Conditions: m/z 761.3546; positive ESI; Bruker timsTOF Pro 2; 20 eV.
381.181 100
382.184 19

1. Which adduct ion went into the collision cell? [2M+H]+
2. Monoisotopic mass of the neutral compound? 380.1736
3. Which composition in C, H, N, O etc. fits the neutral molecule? C22H24N2O4
